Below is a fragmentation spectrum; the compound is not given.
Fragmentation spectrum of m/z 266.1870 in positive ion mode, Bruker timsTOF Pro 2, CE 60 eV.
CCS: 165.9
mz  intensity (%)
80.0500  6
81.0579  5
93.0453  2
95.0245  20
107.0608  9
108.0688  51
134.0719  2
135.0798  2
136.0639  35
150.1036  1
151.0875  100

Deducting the [M+H]+ adduct from the precursor gives 266.1870 - 1.0073 = 265.1797 Da.
The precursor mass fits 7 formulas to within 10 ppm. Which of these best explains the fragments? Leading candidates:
C7H23N9S 0.0 ppm, 2%
C11H24FN3O3 -1.7 ppm, 0%
C14H23N3O2 +2.6 ppm, 100%
C9H24ClN7 +5.9 ppm, 0%
C7H20FN9O +8.4 ppm, 82%
C14H23N3O2 (+2.6 ppm, RDBE 5) gives the best fit to the product ions.
MS2 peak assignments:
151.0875 C8H11N2O+, loss of C6H13NO
136.0639 C7H8N2O+, loss of C7H16NO
108.0688 C6H8N2+, loss of C8H16NO2
107.0608 C6H7N2+, loss of C8H17NO2
95.0245 C4H3N2O+, loss of C10H21NO
Each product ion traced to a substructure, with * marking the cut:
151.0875 *C(=O)c1cc(C(C)(C)C)n[nH]1
95.0245 *C(=O)c1cc(*)n[nH]1
Identified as C1(COC)CCC1NC(=O)c1cc(C(C)(C)C)n[nH]1 (molecular formula C14H23N3O2).
